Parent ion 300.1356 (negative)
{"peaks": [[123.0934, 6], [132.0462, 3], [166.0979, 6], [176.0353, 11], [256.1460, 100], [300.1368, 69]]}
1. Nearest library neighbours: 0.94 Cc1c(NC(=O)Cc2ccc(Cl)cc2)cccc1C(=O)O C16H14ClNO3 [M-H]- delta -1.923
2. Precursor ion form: [M-H]-
3. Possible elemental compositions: C16H19N3O3 (+0.8 ppm), C14H21F2N3S (+1.5 ppm), C11H25F2N3S2 (-9.7 ppm); 31 CHNOPSFCl formulas within 10 ppm
4. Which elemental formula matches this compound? C16H19N3O3
5. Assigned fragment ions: 256.1460 C15H18N3O-, 176.0353 C9H6NO3-, 166.0979 C8H12N3O-, 123.0934 C7H11N2-
6. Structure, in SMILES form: Cn1nc(C(C)C)cc1C(=O)Nc1ccc(C)c(C(=O)O)c1
7. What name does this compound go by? 2-methyl-5-[1-methyl-3-(propan-2-yl)-1H-pyrazole-5-amido]benzoic acid
8. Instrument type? Bruker timsTOF Pro 2
9. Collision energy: 20 eV
10. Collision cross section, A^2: 185.4
